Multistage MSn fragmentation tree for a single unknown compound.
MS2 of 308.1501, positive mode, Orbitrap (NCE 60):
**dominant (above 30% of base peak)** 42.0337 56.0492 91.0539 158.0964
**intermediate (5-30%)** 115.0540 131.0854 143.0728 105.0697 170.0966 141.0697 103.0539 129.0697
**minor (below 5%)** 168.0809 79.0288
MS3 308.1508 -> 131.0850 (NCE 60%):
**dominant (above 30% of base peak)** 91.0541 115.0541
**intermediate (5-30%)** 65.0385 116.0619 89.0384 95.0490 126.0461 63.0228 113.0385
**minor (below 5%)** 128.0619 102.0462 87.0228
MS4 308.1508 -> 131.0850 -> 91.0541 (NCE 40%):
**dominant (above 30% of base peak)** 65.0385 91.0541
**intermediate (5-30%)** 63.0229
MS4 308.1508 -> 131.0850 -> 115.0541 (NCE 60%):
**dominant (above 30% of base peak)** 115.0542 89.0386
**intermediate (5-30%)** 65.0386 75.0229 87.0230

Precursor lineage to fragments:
C17H18N5O+ -(C7H7N5O)-> C10H11+ -(C3H4)-> C7H7+
C17H18N5O+ -(C7H7N5O)-> C10H11+ -(CH4)-> C9H7+
Adduct: [M+H]+
Formula: C17H17N5O
Smiles: c1ccc(C2(c3nc(-c4ccncn4)no3)CCNCC2)cc1
